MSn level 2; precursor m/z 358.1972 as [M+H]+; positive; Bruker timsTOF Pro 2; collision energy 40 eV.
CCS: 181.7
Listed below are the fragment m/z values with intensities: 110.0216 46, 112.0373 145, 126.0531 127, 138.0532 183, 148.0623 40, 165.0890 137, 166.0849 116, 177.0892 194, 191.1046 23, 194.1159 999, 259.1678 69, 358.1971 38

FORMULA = C15H22F3N7
GROUPS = tertiary amine; aniline nitrogen; piperidine; pyrazole; pyrimidine; trifluoromethyl
SMILES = Cn1ncc2c(N)nc(NCCC3CCN(CC(F)(F)F)CC3)nc21
